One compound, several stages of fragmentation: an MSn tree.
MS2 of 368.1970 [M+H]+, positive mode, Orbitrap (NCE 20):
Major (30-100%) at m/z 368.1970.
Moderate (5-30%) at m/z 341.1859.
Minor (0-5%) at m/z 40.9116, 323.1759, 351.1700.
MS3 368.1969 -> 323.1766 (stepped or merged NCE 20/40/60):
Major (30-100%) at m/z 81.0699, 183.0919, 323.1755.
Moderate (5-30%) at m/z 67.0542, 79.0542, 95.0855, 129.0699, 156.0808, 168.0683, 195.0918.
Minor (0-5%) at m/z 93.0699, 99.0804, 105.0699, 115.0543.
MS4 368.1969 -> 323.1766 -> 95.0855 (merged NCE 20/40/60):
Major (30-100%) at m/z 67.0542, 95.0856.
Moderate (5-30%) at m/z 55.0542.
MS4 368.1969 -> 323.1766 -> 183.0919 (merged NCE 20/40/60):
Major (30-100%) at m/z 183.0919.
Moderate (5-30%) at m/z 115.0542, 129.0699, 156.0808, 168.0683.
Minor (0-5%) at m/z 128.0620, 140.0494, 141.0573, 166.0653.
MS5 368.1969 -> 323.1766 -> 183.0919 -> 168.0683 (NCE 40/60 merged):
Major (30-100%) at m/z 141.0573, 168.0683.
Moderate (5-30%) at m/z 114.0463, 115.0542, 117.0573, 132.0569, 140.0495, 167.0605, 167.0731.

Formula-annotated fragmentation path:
C21H26N3O3+ -(CH3NO)-> C20H23N2O2+ -(C13H12N2O2)-> C7H11+
C21H26N3O3+ -(CH3NO)-> C20H23N2O2+ -(C8H12O2)-> C12H11N2+ -(CH3)-> C11H8N2+
{"formula": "C21H25N3O3", "class": "Diazines / Pyrazines", "smiles": "Cc1nc(C)c(-c2ccc(C3CCC(CC(=O)O)CC3)cc2)nc1C(N)=O"}
